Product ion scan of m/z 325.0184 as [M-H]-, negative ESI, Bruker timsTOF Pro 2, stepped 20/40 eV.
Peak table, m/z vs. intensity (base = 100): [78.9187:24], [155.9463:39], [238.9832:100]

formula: C13H15BrN2O3
rdbe: 7
smiles: CC(CN(C(=O)c1cncc(Br)c1)C1CC1)C(=O)O
